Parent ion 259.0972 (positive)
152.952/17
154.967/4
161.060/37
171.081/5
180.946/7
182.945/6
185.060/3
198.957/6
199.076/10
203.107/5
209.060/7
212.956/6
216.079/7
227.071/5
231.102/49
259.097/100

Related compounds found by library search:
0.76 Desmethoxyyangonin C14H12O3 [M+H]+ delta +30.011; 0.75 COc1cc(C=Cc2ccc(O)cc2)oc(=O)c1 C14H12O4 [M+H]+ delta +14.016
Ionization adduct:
[M+H]+
Possible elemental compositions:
C8H20ClN2O3P (-0.3 ppm), C12H15FO5 (-1.7 ppm), C6H16FN4O4P (+2.3 ppm), C15H14O4 (+2.8 ppm); 11 CHNOPSFCl formulas within 5 ppm
Which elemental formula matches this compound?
C15H14O4
Annotate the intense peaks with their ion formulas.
231.102 C14H15O3+, 227.071 C14H11O3+, 216.079 C13H12O3+, 209.060 C14H9O2+, 199.076 C13H11O2+, 185.060 C12H9O2+, 171.081 C12H11O+
Neutral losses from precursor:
CO (carbon monoxide) to 231.102; CH4O (methanol) to 227.071
Any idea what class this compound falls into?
Phenylpropanoids and polyketides > Kavalactones
Structure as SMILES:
COc1ccc(C=Cc2cc(OC)cc(=O)o2)cc1
Compound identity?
Yangonin
Identify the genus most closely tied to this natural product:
Piper
Instrument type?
Orbitrap ID-X
Energy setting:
20% (normalized)
